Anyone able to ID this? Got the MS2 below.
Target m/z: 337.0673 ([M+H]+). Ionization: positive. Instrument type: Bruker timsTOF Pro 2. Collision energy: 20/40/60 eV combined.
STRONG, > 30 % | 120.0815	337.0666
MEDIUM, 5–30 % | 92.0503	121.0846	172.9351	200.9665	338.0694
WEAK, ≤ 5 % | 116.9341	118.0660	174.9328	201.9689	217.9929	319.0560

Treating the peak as [M+H]+ leaves a neutral of 337.0673 - 1.0073 = 336.0600 Da.
Allowing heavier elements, C14H17BrN4O fits at +4.3 ppm (RDBE 8).
Working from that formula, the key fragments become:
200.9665 C6H6BrN2O+, loss of C8H12N2
172.9351 C4H2BrN2O+, loss of C10H16N2
120.0815 C8H10N+, loss of C6H8BrN3O
92.0503 C6H6N+, loss of C8H12BrN3O
Verdict: CCn1cc(Br)c(C(=O)NCCc2ncccc2C)n1 (formula C14H17BrN4O).
